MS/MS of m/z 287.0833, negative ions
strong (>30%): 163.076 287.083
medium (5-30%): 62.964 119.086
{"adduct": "[M-H]-", "candidate_formulas": "C16H17O3P (-3.3 ppm), C17H17ClO2 (-3.9 ppm), C15H16ClF3 (+4.6 ppm); 26 CHNOPSFCl formulas within 5 ppm", "formula": "C16H17O3P", "groups": "benzene ring", "smiles": "Cc1cc(C)c(C(=O)P(=O)(O)c2ccccc2)c(C)c1", "instrument": "Orbitrap ID-X", "collision_energy": "stepped or merged NCE 20/30/60"}
